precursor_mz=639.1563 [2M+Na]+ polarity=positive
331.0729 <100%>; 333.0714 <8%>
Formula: C14H16N2O4S
Instrument: Bruker timsTOF Pro 2
Collision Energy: stepped 20/40/60 eV
Ccs: 256.6
